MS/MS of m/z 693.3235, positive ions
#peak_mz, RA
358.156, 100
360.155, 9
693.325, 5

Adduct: [2M+Na]+
Formula: C17H25N3O2S
Fragments: 358.156 C17H25N3NaO2S+
Instrument: Bruker timsTOF Pro 2
Collision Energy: 20 eV
Ccs: 255.6
